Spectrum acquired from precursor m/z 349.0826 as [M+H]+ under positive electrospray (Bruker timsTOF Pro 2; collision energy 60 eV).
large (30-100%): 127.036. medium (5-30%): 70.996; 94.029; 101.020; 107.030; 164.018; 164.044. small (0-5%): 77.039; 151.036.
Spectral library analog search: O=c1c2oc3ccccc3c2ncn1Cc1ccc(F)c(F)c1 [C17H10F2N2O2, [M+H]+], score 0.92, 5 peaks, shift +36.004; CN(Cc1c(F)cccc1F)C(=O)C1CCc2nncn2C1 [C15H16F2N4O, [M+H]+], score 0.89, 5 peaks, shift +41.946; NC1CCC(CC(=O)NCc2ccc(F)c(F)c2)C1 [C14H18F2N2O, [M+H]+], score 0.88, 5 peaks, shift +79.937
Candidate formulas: C10H14FN6O5P (+1.7 ppm), C17H14F2N2O2S (+2.6 ppm), C14H18ClF5S (+4.4 ppm), C10H17ClF3N4O2P (+6.7 ppm); 118 CHNOPSFCl formulas within 10 ppm
Chemical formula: C17H14F2N2O2S
Which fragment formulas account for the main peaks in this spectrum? 127.036 C7H5F2+
Which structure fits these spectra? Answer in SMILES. CN(Cc1ccc(F)c(F)c1)C(=O)Cc1csc(-c2ccoc2)n1
